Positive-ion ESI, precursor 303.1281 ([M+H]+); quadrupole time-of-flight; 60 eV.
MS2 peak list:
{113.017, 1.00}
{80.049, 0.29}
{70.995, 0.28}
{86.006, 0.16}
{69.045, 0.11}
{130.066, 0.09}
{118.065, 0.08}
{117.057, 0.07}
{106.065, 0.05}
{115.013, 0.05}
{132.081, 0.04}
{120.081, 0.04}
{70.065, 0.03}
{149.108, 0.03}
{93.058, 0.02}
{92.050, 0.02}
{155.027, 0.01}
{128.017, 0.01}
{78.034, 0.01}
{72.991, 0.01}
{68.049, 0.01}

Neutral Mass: 302.1201
Precursor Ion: C15H19N4OS+
Fragments: 113.017 C4H5N2S+, 86.006 C3H4NS+, 80.049 C5H6N+
Diagnostic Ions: 70.065 = pyrrolinium (proline/pyrrolidine immonium)
Formula: C15H18N4OS
Rdbe: 9
Groups: amide, tertiary amine, pyridine, pyrrolidine, thiazole
Smiles: CC(=O)Nc1nc(CN2CCCC2c2cccnc2)cs1
